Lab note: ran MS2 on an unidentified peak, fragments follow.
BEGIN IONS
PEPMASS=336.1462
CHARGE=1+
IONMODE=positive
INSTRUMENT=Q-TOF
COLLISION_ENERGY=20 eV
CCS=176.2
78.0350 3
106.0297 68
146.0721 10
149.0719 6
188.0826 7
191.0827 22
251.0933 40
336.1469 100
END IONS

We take [M+H]+, so the intact neutral weighs 336.1462 - 1.0073 = 335.1389 Da.
Of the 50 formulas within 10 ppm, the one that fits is C18H17N5O2 (+2.1 ppm, RDBE 13).
Formulas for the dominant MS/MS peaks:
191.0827 C10H11N2O2+, loss of C8H7N3
188.0826 C10H10N3O+, loss of C8H8N2O
149.0719 C8H9N2O+, loss of C10H9N3O
146.0721 C8H8N3+, loss of C10H10N2O2
106.0297 C6H4NO+, loss of C12H14N4O
78.0350 C5H4N+, loss of C13H14N4O2
Parts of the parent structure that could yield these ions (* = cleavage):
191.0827 *C1COCCN1C(=O)c1cccnc1
188.0826 *OCC(*)c1ncnn1-c1ccccc1
149.0719 *CCN(*)C(=O)c1cccnc1
146.0721 *c1ncnn1-c1ccccc1
The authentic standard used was 3-(1-phenyl-1H-1,2,4-triazol-5-yl)-4-(pyridine-3-carbonyl)morpholine, C18H17N5O2, SMILES O=C(c1cccnc1)N1CCOCC1c1ncnn1-c1ccccc1.
